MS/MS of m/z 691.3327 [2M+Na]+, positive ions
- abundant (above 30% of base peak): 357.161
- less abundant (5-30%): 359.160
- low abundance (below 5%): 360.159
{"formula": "C18H26N2O2S", "precursor_ion": "C36H52N4NaO4S2+", "rdbe": "7", "instrument": "Bruker timsTOF Pro 2", "collision_energy": "60 eV", "ccs": "253.1"}
